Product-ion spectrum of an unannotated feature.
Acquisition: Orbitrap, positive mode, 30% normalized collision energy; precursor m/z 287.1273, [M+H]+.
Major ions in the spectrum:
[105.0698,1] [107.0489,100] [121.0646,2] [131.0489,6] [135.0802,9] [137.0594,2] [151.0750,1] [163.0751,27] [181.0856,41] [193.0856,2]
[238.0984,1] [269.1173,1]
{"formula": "C17H18O4", "groups": "ketone, phenol, methoxy, benzene ring", "smiles": "COc1cccc(OC)c1C(=O)CCc1ccc(O)cc1"}
